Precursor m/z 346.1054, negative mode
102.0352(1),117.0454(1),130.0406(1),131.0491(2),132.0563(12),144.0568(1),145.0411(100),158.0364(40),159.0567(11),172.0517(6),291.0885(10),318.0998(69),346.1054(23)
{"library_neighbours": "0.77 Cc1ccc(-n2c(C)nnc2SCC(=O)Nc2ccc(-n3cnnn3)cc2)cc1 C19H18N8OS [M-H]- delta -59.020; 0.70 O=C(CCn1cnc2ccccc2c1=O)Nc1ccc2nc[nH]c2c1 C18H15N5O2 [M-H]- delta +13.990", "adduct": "[M-H]-", "candidate_formulas": "C17H13N7O2 (-1.1 ppm), C16H26ClNOS2 (-5.1 ppm), C11H15F2N7O4 (-7.7 ppm), C19H19F2NOS (-8.3 ppm), C14H16F3N3O4 (+9.8 ppm); 76 CHNOPSFCl formulas within 10 ppm", "formula": "C17H13N7O2", "smiles": "O=C(Cn1cnc2ccccc2c1=O)Nc1ccc(-n2cnnn2)cc1", "instrument": "Bruker timsTOF Pro 2", "collision_energy": "stepped 20/40/60 eV", "ccs": "186.4"}
